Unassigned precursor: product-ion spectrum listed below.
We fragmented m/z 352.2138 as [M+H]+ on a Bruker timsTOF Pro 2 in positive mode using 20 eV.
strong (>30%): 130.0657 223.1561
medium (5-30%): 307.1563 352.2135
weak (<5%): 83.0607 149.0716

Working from [M+H]+: M = 352.2138 - 1.0073 = 351.2065 Da.
10 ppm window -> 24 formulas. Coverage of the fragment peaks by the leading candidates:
C17H26FN5O2 -1.5 ppm, 100%
C20H25N5O +1.7 ppm, 100%
C20H33NS2 +3.1 ppm, 95%
Candidate C20H25N5O preferred (+1.7 ppm, RDBE 11); candidates such as C17H26FN5O2 achieve the same coverage only with more heteroatom kinds.
Proposed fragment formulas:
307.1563 C18H19N4O+, loss of dimethylamine or ethylamine (C2H7N)
223.1561 C11H19N4O+, loss of C9H7N
149.0716 C8H9N2O+, loss of C12H17N3
130.0657 C9H8N+, loss of C11H18N4O
Assign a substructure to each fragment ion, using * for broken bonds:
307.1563 *C(=O)CC(CNCc1cccc2[nH]ccc12)C(*)c1nccn1C
223.1561 *NCC1CC(=O)N(CC)C1c1nccn1C
130.0657 *Cc1cccc2[nH]ccc12
Annotated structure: (4S,5R)-1-ethyl-4-({[(1H-indol-4-yl)methyl]amino}methyl)-5-(1-methyl-1H-imidazol-2-yl)pyrrolidin-2-one (C20H25N5O), CCN1C(=O)CC(CNCc2cccc3[nH]ccc23)C1c1nccn1C
